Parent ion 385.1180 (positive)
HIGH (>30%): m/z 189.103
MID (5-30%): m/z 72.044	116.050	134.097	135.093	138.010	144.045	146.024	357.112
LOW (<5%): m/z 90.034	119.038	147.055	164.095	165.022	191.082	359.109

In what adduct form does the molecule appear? [M+H]+. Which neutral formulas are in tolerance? C18H17ClN6O2 (+1.5 ppm), C9H23Cl2FN6O5 (+4.2 ppm), C13H22F5O5P (-4.6 ppm), C11H13F5N8O2 (+6.7 ppm); 157 CHNOPSFCl formulas within 10 ppm. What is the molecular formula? C18H17ClN6O2. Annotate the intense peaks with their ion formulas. 189.103 C11H13N2O+, 146.024 C8H4NO2+, 144.045 C9H6NO+, 116.050 C8H6N+, 72.044 C3H6NO+. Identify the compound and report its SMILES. Clc1cccc(-c2nnn(CC(=O)Nc3ccc(C(=O)N(C)C)cc3)n2)c1. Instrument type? Bruker timsTOF Pro 2. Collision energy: stepped 20/40/60 eV. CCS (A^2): 193.2.
